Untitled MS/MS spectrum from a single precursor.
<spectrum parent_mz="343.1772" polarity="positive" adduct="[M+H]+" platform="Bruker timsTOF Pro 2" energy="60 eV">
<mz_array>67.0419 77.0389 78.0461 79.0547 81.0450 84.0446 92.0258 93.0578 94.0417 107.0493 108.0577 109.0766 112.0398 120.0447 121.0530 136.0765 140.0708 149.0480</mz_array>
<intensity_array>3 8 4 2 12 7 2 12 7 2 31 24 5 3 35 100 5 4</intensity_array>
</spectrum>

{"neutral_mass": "342.1692", "diagnostic_ions": "77.0389 = phenyl", "formula": "C18H22N4O3", "smiles": "COc1ccc(N2CC(C(=O)NCCCn3cccn3)CC2=O)cc1"}
